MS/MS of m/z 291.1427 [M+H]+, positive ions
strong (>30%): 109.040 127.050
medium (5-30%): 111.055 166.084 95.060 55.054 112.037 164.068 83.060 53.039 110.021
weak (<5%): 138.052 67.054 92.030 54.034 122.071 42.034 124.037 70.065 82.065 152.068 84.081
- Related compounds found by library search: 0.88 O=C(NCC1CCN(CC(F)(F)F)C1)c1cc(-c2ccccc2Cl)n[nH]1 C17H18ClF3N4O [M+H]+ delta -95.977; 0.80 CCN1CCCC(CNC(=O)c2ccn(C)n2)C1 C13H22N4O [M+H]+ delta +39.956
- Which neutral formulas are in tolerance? C12H17F3N4O (-0.1 ppm), C13H22O7 (-3.9 ppm), C17H22O2S (+4.7 ppm); 11 CHNOPSFCl formulas within 5 ppm
- Suggest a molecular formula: C12H17F3N4O
- Structure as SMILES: Cc1cc(C(=O)NCC2CCN(CC(F)(F)F)C2)n[nH]1
- Instrument: Orbitrap ID-X
- Collision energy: NCE 60%
